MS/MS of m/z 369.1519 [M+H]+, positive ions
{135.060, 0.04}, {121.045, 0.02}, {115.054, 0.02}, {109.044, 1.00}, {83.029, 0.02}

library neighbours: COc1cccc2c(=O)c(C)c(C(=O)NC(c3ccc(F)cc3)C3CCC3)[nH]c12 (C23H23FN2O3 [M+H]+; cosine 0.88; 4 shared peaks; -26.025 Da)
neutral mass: 368.1449
candidate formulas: C20H18F2N4O (-0.7 ppm), C12H25N4O7P (-4.0 ppm), C9H21ClF4N8O (-4.5 ppm), C12H25FN6O2S2 (-4.9 ppm); 45 CHNOPSFCl formulas within 5 ppm
formula: C20H18F2N4O
fragments: 135.060 C9H8F+; 109.044 C7H6F+
smiles: Cc1c(C(=O)NC2CC2c2cccc(F)c2)nnn1Cc1ccc(F)cc1
instrument: Orbitrap ID-X
collision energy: 60% (normalized)
